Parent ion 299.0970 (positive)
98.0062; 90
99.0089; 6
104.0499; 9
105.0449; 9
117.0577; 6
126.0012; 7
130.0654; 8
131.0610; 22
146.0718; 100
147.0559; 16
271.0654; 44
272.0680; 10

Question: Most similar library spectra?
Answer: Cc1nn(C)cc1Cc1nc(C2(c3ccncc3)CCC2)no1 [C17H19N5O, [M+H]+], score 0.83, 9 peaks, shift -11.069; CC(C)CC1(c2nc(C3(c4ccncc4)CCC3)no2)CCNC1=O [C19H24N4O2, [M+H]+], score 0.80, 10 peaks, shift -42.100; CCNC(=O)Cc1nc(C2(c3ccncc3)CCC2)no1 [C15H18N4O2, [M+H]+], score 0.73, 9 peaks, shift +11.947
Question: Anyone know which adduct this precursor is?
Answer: [M+H]+
Question: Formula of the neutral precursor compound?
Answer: C15H14N4OS
Question: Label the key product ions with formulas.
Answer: 271.0654 C13H11N4OS+; 146.0718 C8H8N3+; 98.0062 C4H4NS+
Question: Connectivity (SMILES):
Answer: c1cc(C2(c3noc(Cc4cscn4)n3)CCC2)ccn1
Question: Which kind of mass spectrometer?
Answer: Bruker timsTOF Pro 2
Question: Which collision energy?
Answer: 40 eV
Question: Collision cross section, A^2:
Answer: 174.4
